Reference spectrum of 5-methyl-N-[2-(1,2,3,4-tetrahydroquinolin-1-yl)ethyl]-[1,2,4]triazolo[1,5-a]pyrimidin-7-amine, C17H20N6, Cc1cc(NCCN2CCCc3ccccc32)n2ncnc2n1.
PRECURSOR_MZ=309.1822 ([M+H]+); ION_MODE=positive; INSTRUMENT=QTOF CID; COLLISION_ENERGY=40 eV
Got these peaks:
strong (>30%): 132.081 [C9H10N+]
medium (5-30%): 117.058 [C8H7N+] 160.113 [C11H14N+]
weak (<5%): 91.054 [C7H7+] 118.065 [C8H8N+] 130.066 [C9H8N+] 131.074 [C9H9N+] 144.081 [C10H10N+] 145.089 [C10H11N+] 176.093 [C8H10N5+]
Ion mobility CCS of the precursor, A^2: 167.1
